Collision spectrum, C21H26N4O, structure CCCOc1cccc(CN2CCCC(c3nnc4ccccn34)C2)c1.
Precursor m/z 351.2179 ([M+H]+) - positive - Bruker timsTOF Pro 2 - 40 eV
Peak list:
[77.0388, 4] <C6H5+>
[79.0543, 8] <C6H7+>
[91.0540, 3] <C7H7+>
[93.0699, 4] <C7H9+>
[107.0493, 44] <C7H7O+>
[146.0723, 4] <C8H8N3+>
[149.0963, 100] <C10H13O+>
[172.0868, 6] <C10H10N3+>
[174.1026, 9] <C10H12N3+>
[201.1136, 3] <C11H13N4+>
[351.2184, 13] <C21H27N4O+>
CCS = 190.2
